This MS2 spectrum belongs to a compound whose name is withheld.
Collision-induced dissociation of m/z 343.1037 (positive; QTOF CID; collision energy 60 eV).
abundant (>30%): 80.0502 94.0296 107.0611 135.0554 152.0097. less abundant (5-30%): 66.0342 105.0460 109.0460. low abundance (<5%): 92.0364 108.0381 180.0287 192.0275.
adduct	[M+H]+
precursor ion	C17H16FN4OS+
formula	C17H15FN4OS
smiles	Cc1ncc(C(=O)NCc2nc(-c3ccccc3F)cs2)c(C)n1
